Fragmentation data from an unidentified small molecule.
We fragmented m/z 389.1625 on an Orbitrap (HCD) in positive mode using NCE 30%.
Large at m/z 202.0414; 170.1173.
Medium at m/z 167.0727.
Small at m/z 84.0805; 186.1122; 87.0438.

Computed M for [M+H]+: 389.1625 - 1.0073 = 388.1552
55 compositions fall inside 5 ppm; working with C21H25ClN2O3 (-0.4 ppm; RDBE 10).
Explained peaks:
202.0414 C12H9ClN+, loss of C9H17NO3
170.1173 C9H16NO2+, loss of C12H10ClNO
167.0727 C12H9N+, loss of C9H17ClNO3
For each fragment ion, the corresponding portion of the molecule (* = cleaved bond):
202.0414 *C(c1ccc(Cl)cc1)c1ccccn1
170.1173 *C1CCN(CCCC(=O)O)CC1
167.0727 *c1ccc(C(*)c2ccccn2)cc1
Top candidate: Bepotastine, C21H25ClN2O3, SMILES O=C(O)CCCN1CCC(OC(c2ccc(Cl)cc2)c2ccccn2)CC1
State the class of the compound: Benzylethers
